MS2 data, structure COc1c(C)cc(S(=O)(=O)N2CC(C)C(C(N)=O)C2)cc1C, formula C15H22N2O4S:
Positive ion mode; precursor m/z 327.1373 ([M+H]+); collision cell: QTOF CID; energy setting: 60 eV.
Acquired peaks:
77.040 758 C6H5+
79.056 645 C6H7+
82.067 46 C5H8N+
91.055 548 C7H7+
103.055 571 C8H7+
105.034 47
105.071 999 C8H9+
111.093 22 C6H11N2+
115.055 108 C9H7+
119.050 73 C8H7O+
120.058 103 C8H8O+
123.081 50 C8H11O+
151.076 37
171.083 50
172.113 25
184.113 25
186.091 34
186.128 22
200.107 53
215.131 29
CCS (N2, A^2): 174.7
